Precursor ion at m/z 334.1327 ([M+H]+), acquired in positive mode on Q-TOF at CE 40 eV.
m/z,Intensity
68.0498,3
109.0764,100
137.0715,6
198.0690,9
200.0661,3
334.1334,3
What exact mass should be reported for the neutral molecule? 333.1244
Key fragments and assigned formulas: 198.0690 C10H13ClNO+, 137.0715 C7H9N2O+, 109.0764 C6H9N2+
How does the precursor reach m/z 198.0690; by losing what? C7H8N2O
Formula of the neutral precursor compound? C17H20ClN3O2
Which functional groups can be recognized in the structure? amide, benzene ring, morpholine, pyrazole, aryl chloride
Which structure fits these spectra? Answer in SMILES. Cc1n[nH]c(C)c1CC(=O)N1CCOC(c2ccc(Cl)cc2)C1
